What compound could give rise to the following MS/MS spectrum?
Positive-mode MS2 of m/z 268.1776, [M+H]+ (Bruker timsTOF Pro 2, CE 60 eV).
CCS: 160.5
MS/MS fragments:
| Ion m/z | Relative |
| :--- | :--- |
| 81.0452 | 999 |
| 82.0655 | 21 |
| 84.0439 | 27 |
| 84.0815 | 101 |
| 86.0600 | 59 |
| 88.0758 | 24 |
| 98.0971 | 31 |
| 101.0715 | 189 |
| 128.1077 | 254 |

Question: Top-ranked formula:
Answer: C12H21N5O2
Question: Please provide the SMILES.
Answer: CC(CN1CCOCC1)NC(=O)NCc1cc[nH]n1
